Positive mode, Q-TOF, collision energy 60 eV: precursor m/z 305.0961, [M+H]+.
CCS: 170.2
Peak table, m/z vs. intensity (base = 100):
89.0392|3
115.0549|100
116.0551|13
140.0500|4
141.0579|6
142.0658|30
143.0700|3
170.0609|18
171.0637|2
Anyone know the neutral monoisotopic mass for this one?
304.0882
What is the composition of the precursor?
C15H17N2O3S+
Note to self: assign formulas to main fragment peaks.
170.0609 C11H8NO+; 142.0658 C10H8N+; 140.0500 C10H6N+
Elemental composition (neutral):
C15H16N2O3S
Connectivity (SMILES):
CS(=O)(=O)C1CN(C(=O)c2c[nH]cc2-c2ccccc2)C1
